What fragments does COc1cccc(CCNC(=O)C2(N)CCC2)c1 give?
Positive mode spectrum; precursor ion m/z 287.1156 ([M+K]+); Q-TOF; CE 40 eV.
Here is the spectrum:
# peak_mz Abundance annotation
134.060 2 C8H8NO+
147.056 26
157.077 3 C10H9N2+
159.056 10
173.073 2
175.087 19 C10H11N2O+
185.072 100 C11H9N2O+
203.082 44 C11H11N2O2+
